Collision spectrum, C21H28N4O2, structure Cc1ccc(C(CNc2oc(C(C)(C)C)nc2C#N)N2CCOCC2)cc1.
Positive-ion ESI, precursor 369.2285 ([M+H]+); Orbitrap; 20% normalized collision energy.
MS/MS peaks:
mz,intensity
88.0752,93
156.0801,12
171.0914,21
199.0860,100
282.1592,25
369.2274,66
